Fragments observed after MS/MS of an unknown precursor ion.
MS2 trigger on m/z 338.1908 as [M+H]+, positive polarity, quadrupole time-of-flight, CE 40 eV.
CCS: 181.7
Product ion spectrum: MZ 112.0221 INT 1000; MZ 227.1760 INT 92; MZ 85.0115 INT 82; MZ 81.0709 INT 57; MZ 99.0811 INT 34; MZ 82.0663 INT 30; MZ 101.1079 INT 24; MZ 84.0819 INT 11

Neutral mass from [M+H]+: 338.1908 - 1.0073 = 337.1835 Da.
Of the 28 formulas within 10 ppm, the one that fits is C17H27N3O2S (+3.3 ppm, RDBE 6).
Main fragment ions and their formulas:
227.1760 C12H23N2O2+, loss of C5H5NS
112.0221 C5H6NS+, loss of C12H22N2O2
99.0811 C6H11O+, loss of C11H17N3OS
82.0663 C5H8N+, loss of C12H20N2O2S
81.0709 C6H9+, loss of C11H19N3O2S
Fragmentation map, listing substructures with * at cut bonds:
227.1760 *N(CC1CCNC1)C(=O)C1CCC(CC)O1
112.0221 *Cc1scnc1C
99.0811 *C1CCC(CC)O1
82.0663 *CC1CCNC1
Pretty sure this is 5-ethyl-N-[(4-methyl-1,3-thiazol-5-yl)methyl]-N-[(pyrrolidin-3-yl)methyl]oxolane-2-carboxamide, C17H27N3O2S, SMILES CCC1CCC(C(=O)N(Cc2scnc2C)CC2CCNC2)O1.
